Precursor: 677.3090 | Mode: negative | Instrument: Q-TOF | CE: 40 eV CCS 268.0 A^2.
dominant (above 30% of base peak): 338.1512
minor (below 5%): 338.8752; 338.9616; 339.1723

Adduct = [2M-H]-
Formula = C19H21N3O3
